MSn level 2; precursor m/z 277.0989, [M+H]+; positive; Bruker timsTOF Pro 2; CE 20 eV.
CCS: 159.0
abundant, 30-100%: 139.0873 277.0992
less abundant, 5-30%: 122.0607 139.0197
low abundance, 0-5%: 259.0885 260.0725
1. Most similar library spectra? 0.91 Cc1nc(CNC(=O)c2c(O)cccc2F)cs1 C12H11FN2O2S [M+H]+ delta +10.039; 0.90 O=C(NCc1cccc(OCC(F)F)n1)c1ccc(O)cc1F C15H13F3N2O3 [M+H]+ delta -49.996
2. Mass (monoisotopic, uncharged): 276.0910
3. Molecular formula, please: C14H13FN2O3
4. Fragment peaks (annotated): 259.0885 C14H12FN2O2+, 139.0197 C7H4FO2+
5. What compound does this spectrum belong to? 2-fluoro-6-hydroxy-N-[(6-methoxypyridin-2-yl)methyl]benzamide
6. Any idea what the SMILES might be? COc1cccc(CNC(=O)c2c(O)cccc2F)n1
